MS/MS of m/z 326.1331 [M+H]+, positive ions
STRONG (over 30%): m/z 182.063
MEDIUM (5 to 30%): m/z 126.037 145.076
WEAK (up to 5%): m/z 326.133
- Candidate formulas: C15H17F6N (-2.1 ppm), C18H19N3OS (+2.9 ppm), C10H15F4N7O (-4.9 ppm); 23 CHNOPSFCl formulas within 5 ppm
- What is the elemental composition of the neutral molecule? C18H19N3OS
- Precursor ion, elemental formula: C18H20N3OS+
- Main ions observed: 182.063 C9H12NOS+, 145.076 C9H9N2+, 126.037 C6H8NS+
- Translate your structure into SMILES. O=C(Cc1cccs1)NCCCn1ccnc1-c1ccccc1
- Instrument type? Orbitrap ID-X
- Energy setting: 30% (normalized)
